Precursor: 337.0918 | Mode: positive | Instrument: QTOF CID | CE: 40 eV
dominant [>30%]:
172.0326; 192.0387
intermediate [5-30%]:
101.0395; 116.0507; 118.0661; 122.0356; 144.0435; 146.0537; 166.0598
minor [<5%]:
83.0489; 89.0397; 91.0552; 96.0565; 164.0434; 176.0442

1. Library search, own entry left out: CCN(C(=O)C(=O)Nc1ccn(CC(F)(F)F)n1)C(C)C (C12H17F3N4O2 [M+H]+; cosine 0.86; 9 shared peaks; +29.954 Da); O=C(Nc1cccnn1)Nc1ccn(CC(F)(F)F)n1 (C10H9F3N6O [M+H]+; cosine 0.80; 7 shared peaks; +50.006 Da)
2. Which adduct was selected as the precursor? [M+H]+
3. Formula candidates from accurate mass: C10H14F6N4S (+0.6 ppm), C7H13ClF4N8O (+2.5 ppm), C15H11F3N4O2 (+3.3 ppm), C16H20Cl2F2O (-4.2 ppm); 95 CHNOPSFCl formulas within 10 ppm
4. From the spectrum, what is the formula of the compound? C15H11F3N4O2
5. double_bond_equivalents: 11
6. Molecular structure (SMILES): C#Cc1cccc(NC(=O)C(=O)Nc2ccn(CC(F)(F)F)n2)c1
